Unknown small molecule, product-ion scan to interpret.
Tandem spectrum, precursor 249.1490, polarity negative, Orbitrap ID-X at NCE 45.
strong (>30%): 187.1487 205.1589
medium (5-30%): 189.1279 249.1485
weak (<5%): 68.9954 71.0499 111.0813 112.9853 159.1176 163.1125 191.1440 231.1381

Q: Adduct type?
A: [M-H]-
Q: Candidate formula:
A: C15H22O3
Q: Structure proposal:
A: CC1CCC2C(C(=O)O)=CC3(O)CC(C)(C)CC123
